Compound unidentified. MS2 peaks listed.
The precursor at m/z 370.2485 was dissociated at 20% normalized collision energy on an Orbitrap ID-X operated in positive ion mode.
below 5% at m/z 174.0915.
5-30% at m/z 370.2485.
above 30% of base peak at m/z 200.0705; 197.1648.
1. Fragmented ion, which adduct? [M+H]+
2. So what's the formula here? C22H31N3O2
3. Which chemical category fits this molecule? Indolecarboxylic acids and derivatives
4. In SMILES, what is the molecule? CCCCN1CCC(CNC(=O)c2c3n(c4ccccc24)CCCO3)CC1
5. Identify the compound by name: Piboserod
